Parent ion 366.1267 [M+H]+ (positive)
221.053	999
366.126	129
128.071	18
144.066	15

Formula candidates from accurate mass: C17H17F2N3O4 (+1.9 ppm), C14H24ClN3O4S (+5.0 ppm), C13H26Cl2FNO5 (+6.1 ppm), C20H19ClF3N (+9.9 ppm); 103 CHNOPSFCl formulas within 10 ppm. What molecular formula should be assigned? C17H17F2N3O4. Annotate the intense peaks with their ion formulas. 221.053 C11H7F2N2O+. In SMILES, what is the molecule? COC(=O)C1CC(O)CN1C(=O)c1cnn(-c2ccc(F)cc2F)c1C. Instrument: Bruker timsTOF Pro 2. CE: 20 eV. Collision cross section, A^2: 183.2.
